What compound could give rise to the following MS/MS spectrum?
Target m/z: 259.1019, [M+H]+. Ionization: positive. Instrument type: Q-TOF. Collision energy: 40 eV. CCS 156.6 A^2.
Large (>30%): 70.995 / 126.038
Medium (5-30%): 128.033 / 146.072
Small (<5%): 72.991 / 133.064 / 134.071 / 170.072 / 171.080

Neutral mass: 258.0939. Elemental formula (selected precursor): C13H15N4S+. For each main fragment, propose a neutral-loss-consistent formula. 146.072 C8H8N3+; 134.071 C7H8N3+; 133.064 C7H7N3+; 126.038 C6H8NS+. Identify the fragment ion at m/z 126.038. C6H8NS+. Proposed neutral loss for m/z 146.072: C5H7NS. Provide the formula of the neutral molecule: C13H14N4S. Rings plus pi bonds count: 9. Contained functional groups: benzene ring; imidazole; thiazole. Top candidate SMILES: CCc1nc(CNc2nc3ccccc3[nH]2)cs1.
